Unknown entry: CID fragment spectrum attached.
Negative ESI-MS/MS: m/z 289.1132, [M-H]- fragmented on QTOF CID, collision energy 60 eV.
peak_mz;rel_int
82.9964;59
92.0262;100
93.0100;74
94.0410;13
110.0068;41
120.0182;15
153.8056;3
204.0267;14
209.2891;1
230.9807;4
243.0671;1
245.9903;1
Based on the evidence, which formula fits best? C14H18N4OS
Tentative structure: CC(C)(C)C(NC(=O)c1cncnc1N)c1cccs1
